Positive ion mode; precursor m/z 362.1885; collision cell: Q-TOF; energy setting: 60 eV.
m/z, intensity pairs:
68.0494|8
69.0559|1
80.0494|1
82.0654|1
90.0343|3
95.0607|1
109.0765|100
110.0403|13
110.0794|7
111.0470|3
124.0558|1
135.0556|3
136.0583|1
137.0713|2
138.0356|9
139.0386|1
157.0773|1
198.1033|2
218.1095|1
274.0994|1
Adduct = [M+H]+
Formula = C19H24FN3O3
Precursor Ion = C19H25FN3O3+
Smiles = COC(=O)c1ccc(F)c(NC(=O)Cc2c(C)nn(CC(C)C)c2C)c1
